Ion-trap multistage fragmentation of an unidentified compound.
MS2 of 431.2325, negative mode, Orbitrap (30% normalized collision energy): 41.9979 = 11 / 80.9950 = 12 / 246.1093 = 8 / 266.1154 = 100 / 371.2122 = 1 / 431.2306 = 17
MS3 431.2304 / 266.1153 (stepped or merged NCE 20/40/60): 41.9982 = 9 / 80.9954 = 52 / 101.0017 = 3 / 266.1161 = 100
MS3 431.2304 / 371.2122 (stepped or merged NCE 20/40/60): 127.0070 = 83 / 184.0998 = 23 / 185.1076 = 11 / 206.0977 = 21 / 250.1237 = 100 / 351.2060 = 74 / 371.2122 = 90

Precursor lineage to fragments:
C22H31F4N2O2-, minus C2H4O2 gives C20H27F4N2-
Ion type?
[M-H]-
Give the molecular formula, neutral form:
C22H32F4N2O2
Structure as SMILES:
CC(NC(=O)C(F)(F)C(F)(F)C(=O)NC(C)C1CC2CCC1C2)C1CC2CCC1C2
